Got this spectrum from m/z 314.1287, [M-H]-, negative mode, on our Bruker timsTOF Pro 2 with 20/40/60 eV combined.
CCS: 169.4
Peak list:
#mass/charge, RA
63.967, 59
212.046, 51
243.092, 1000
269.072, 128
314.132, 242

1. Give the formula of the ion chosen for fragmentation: C12H20N5O3S-
2. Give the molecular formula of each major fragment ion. 269.072 C10H13N4O3S-; 243.092 C9H15N4O2S-
3. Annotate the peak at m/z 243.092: C9H15N4O2S-
4. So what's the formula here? C12H21N5O3S
5. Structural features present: sulfonamide; urea; piperidine; pyrazole
6. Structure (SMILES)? CCNC(=O)NC1CCN(S(=O)(=O)c2cnn(C)c2)CC1
